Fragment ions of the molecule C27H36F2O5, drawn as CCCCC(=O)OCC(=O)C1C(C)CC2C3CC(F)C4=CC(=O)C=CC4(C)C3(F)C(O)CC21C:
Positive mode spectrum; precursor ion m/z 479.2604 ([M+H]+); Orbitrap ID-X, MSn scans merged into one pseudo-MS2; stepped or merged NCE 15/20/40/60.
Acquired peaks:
strong (>30%): 57.070 85.065 121.065
medium (5-30%): 355.191 375.198 159.080 319.169 187.075 337.180 357.187 301.159 183.080 171.080 169.065 91.054 185.096 95.049 235.112 147.080 277.159
